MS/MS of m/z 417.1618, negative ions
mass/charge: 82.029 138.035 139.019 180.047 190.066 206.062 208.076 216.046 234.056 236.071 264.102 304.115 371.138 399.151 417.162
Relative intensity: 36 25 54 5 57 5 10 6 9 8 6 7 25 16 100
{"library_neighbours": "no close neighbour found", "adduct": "[M-H]-", "neutral_mass": "418.1693", "formula": "C25H23FN2O3", "neutral_losses": "H2O (water) to 399.151", "rdbe": "15", "smiles": "O=C(NCc1ccc(-c2ccccc2)cc1)C1CC(O)CN1C(=O)c1ccc(F)cc1", "instrument": "Orbitrap ID-X", "collision_energy": "20% (normalized)"}
